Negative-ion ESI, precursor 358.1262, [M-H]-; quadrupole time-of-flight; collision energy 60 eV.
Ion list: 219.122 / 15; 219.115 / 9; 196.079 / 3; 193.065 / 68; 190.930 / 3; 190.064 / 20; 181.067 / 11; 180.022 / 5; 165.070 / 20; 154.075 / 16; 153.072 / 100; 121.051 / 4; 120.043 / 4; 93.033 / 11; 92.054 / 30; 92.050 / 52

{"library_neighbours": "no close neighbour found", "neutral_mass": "359.1333", "candidate_formulas": "C20H19F2NO3 (+0.5 ppm), C15H25N3O3S2 (-0.7 ppm), C14H24ClF2NO5 (+6.6 ppm); 72 CHNOPSFCl formulas within 10 ppm", "formula": "C20H19F2NO3", "smiles": "CC1(C)C(CNC(=O)c2ccccc2-c2ccccc2C(=O)O)C1(F)F"}
